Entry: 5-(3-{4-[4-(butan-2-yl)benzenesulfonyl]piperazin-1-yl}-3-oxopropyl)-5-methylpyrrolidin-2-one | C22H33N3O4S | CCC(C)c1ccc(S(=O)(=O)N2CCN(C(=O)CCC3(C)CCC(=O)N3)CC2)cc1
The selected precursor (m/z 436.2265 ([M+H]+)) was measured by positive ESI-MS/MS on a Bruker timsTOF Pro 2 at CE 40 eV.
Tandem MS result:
mass_to_charge: [154.0873, 283.1481, 418.2166, 137.0606, 85.0765, 109.0659, 86.0841, 111.0811, 285.1470, 126.0927, 197.0651, 391.2058, 133.1024]
RelativeIntensity: [100, 85, 24, 22, 20, 12, 11, 10, 7, 5, 4, 4, 4]
CCS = 202.5
